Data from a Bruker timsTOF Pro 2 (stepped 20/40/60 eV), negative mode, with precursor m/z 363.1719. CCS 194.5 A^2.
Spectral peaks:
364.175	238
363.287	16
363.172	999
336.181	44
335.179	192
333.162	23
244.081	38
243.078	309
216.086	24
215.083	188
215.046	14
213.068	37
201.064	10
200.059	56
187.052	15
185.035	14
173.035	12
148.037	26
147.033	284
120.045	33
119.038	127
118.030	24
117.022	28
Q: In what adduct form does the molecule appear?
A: [M-H]-
Q: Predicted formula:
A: C22H24N2O3
Q: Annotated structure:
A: CCC(c1ccccc1)C1CCCN1C(=O)c1ccc2c(c1)NC(=O)CO2
